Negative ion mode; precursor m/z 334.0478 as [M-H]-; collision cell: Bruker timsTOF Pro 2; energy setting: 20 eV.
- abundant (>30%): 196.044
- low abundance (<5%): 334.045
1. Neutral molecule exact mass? 335.0551
2. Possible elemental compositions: C12H12F3N3O3S (-0.2 ppm), C17H9F4NO2 (-5.6 ppm), C11H10N7O4P (+5.6 ppm), C11H18N3O3PS2 (+7.0 ppm); 95 CHNOPSFCl formulas within 10 ppm
3. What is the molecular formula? C12H12F3N3O3S
4. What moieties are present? sulfonamide; benzene ring; trifluoromethyl
5. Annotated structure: Cc1ccc(S(=O)(=O)NC(C)c2nc(C(F)(F)F)no2)cc1
